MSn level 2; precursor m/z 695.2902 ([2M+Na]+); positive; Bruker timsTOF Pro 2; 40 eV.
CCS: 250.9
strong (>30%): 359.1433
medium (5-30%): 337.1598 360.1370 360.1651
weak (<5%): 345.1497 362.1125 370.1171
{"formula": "C17H24N2O3S"}
